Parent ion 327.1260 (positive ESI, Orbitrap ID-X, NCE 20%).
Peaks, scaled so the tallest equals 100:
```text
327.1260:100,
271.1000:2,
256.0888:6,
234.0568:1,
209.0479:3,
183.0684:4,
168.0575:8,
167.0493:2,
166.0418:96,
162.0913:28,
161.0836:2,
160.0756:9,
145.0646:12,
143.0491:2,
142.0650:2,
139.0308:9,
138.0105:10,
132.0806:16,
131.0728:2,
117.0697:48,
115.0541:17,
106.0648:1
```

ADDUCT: [M+H]+
FORMULA: C19H19ClN2O
SMILES: CCC(=NNC(=O)C1CC1c1ccccc1)c1cccc(Cl)c1
